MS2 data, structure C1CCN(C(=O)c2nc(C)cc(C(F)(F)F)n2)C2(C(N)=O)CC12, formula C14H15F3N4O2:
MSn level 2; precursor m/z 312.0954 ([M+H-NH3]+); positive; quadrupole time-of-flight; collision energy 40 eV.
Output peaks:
80.0499 ... 11
94.0657 ... 6
122.0606 ... 7
161.0330 ... 100
163.0487 ... 7
177.0644 ... 8
179.0435 ... 10
189.0278 ... 6
202.0599 ... 5
213.0643 ... 5
227.0798 ... 4
239.0800 ... 9
256.0692 ... 4
256.1060 ... 25
270.0854 ... 4
284.1010 ... 13
